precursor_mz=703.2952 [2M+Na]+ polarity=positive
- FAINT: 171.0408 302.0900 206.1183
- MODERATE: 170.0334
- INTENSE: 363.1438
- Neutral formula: C18H20N4O3
- Exercise: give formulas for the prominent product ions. 363.1438 C18H20N4NaO3+, 170.0334 C7H5N3NaO+
- What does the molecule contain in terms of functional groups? methoxy, tertiary amine, benzene ring, morpholine, pyrazole, pyrimidine
- Which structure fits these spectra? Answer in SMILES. COc1cccc(C2CN(Cc3cc(=O)n4nccc4[nH]3)CCO2)c1
- Instrument: Bruker timsTOF Pro 2
- Collision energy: 60 eV
- CCS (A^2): 281.1
